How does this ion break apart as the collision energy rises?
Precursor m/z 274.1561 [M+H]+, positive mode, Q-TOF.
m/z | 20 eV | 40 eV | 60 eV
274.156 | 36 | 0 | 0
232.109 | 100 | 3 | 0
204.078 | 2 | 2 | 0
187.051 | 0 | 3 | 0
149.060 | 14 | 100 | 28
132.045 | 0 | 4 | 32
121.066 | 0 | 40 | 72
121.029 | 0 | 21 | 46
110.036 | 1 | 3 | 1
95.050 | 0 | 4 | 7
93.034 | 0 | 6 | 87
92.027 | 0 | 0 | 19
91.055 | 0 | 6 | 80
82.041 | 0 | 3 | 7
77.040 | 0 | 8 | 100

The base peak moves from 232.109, C12H14N3O2+, at the lowest energy to 77.040, C6H5+, at the highest.
Q: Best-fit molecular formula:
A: C15H19N3O2
Q: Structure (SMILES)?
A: CCOc1cccc(C(=O)Nc2cnn(C(C)C)c2)c1
